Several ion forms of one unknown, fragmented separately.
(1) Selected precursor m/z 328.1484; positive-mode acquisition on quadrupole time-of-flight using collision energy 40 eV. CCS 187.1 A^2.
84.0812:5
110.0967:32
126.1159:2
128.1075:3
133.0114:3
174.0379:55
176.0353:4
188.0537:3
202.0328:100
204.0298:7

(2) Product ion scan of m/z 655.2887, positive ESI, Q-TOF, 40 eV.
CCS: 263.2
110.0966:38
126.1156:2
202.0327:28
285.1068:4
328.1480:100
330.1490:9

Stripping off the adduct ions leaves 327.1411 from 328.1484 as [M+H]+; 327.1407 from 655.2887 as [2M+H]+.
Formula: C18H21N3OS
Fragments: from the [M+H]+ precursor, 202.0328 C11H8NOS+, 174.0379 C10H8NS+, 110.0967 C7H12N+, 84.0812 C5H10N+
Name: 2-methyl-4-{4-[3-(pyrrolidin-1-yl)azetidine-1-carbonyl]phenyl}-1,3-thiazole
Smiles: Cc1nc(-c2ccc(C(=O)N3CC(N4CCCC4)C3)cc2)cs1
